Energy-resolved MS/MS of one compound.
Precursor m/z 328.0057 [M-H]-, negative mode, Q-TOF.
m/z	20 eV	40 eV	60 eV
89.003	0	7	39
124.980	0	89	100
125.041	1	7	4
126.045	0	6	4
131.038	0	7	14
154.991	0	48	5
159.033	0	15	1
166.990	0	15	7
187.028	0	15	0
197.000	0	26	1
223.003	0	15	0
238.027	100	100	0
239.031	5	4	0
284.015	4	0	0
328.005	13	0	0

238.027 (C11H9ClNO3-) rules the low-energy spectrum, and 124.980 (C6H2ClO-) rules the high-energy one.
Peak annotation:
238.027 C11H9ClNO3-; 187.028 C10H5NO3-; 166.990 C8H4ClO2-; 154.991 C7H4ClO2-; 124.980 C6H2ClO-; 89.003 C6HO-
Empirical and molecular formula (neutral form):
C13H12ClNO5S
Structural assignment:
O=C(NC1(C(=O)O)CCSC1)c1cc(Cl)c2c(c1)OCO2
